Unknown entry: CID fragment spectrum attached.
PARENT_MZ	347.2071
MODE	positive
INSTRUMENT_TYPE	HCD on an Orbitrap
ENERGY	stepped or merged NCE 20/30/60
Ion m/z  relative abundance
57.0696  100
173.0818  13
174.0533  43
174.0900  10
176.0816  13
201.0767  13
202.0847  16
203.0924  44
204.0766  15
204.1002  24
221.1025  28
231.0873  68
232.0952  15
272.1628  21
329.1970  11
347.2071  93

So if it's [M+H]+, the molecule itself is 347.2071 - 1.0073 = 346.1998 Da.
For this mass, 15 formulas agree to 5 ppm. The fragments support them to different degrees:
C13H27ClN8O +0.5 ppm, 76%
C18H26N4O3 -1.9 ppm, 98%
C9H28FN8O3P -2.2 ppm, 75%
Best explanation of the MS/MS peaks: C18H26N4O3 (-1.9 ppm, RDBE 8).
Key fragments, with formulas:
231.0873 C11H11N4O2+, loss of C7H16O
221.1025 C10H13N4O2+, loss of C8H14O
204.1002 C10H12N4O+, loss of C8H15O2
204.0766 C10H10N3O2+, loss of C8H17NO
203.0924 C10H11N4O+, loss of C8H16O2
202.0847 C10H10N4O+, loss of C8H17O2
174.0533 C8H6N4O+, loss of C10H21O2
173.0818 C9H9N4+, loss of C9H18O3
57.0696 C4H9+, loss of C14H18N4O3; butyl cation
Matched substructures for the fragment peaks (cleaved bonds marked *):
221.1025 *Nc1ccc(N2CCOCC2)c2nonc12
204.0766 *c1ccc(N2CCOCC2)c2nonc12
57.0696 *CCCC
The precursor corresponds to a C18H26N4O3 species with structure O1CCN(c2ccc(NC(=O)C(CC)CCCC)c3nonc23)CC1.
